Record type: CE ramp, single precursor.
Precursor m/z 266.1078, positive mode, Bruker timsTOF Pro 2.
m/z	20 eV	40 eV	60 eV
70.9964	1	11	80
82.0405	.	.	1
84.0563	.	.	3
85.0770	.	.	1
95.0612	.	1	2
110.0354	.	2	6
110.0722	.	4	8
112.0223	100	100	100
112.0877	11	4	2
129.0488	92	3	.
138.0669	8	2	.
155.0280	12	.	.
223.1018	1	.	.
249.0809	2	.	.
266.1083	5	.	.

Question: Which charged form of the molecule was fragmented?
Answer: [M+H]+
Question: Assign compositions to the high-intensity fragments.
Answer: 155.0280 C6H7N2OS+, 129.0488 C5H9N2S+, 112.0877 C5H10N3+, 112.0223 C5H6NS+
Question: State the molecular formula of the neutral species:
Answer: C11H15N5OS
Question: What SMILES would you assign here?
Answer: CCn1cc(NC(=O)NCc2csc(C)n2)cn1
